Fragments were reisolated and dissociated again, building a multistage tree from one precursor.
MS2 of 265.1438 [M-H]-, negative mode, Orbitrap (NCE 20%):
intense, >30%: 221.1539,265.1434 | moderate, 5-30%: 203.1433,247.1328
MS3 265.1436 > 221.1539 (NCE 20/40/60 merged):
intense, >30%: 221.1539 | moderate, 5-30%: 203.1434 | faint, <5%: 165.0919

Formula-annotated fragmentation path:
C15H21O4- -(CO2)-> C14H21O2-
What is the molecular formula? C15H22O4. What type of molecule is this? Prenol lipids / Terpene lactones. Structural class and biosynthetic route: Terpenoids / Sesquiterpenoids / Lactarane sesquiterpenoids. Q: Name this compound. 5,9-dihydroxy-5,7,7-trimethyl-4,5a,6,8,8a,9-hexahydro-1H-azuleno[5,6-c]furan-3-one. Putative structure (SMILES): CC1(C)CC2C(O)C3=C(CC(C)(O)C2C1)C(=O)OC3. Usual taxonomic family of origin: Russulaceae.
